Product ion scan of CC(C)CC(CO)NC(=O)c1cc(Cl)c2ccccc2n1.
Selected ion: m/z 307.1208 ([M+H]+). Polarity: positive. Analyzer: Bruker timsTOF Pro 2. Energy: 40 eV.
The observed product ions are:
83.0861		4 [C6H11+]
162.0113		100 [C9H5ClN+]
189.0220		21 [C10H6ClN2+]
190.0062		6 [C10H5ClNO+]
CCS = 175.7
